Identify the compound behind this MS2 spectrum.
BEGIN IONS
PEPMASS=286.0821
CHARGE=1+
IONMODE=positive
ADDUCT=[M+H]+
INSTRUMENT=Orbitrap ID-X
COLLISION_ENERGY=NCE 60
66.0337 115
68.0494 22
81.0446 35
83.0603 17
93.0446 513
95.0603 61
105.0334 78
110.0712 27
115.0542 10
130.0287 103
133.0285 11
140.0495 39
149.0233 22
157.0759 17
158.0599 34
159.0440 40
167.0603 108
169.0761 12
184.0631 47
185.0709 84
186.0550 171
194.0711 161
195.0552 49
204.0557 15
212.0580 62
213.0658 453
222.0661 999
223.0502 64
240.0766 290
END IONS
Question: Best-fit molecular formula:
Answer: C14H11N3O4
Question: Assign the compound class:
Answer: Carboxylic acids and derivatives / Amino acids, peptides, and analogues
Question: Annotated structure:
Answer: O=C(O)C(Cc1cnc[nH]1)N1C(=O)c2ccccc2C1=O
